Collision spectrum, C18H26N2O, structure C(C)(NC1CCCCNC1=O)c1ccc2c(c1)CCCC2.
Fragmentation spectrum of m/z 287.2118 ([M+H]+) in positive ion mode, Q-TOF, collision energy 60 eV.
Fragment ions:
m/z	84.0817	91.0548	105.0705	115.0547	117.0705	129.0703	130.0778	131.0860	159.1178
INTENSITY	134	321	21	335	1000	100	75	159	77
